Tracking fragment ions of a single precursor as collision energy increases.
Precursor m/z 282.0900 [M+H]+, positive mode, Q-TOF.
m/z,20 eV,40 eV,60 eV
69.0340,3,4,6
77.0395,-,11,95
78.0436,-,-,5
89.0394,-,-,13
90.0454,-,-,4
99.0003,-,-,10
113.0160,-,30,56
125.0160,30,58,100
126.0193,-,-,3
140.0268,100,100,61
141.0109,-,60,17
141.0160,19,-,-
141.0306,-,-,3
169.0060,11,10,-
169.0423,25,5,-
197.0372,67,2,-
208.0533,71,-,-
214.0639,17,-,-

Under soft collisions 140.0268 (C7H7ClN+) leads; under hard collisions 125.0160 (C7H6Cl+) leads.
1. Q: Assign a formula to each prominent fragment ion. 214.0639 C10H13ClNO2+, 208.0533 C11H11ClNO+, 197.0372 C10H10ClO2+, 169.0423 C9H10ClO+, 169.0060 C8H6ClO2+, 141.0109 C7H6ClO+, 140.0268 C7H7ClN+, 125.0160 C7H6Cl+
2. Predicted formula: C14H16ClNO3
3. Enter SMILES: CCOC(=O)C(NC(=O)C1CC1)c1ccc(Cl)cc1
